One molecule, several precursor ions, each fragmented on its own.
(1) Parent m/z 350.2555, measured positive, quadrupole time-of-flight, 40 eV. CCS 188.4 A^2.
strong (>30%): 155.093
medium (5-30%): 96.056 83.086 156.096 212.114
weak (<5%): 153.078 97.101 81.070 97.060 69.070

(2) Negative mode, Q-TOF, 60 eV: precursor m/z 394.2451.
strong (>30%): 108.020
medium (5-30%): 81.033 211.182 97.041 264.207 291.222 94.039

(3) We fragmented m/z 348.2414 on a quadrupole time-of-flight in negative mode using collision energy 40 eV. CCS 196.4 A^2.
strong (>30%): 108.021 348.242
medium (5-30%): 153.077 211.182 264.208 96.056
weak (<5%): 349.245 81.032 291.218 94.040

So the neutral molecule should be 349.2482 from 350.2555 as [M+H]+; 349.2469 from 394.2451 as [M+HCOO]-; 349.2487 from 348.2414 as [M-H]-.
Q: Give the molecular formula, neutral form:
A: C18H31N5O2
Q: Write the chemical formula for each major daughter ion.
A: from the [M+H]+ precursor, 212.114 C8H14N5O2+; 155.093 C6H11N4O+; 153.078 C6H9N4O+; 96.056 C4H6N3+; 83.086 C6H11+
Q: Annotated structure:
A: CNC(=O)Cn1cc(NC(=O)CNC2CCCCC2C(C)(C)C)cn1
Q: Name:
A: 2-[(2-tert-butylcyclohexyl)amino]-N-{1-[(methylcarbamoyl)methyl]-1H-pyrazol-4-yl}acetamide
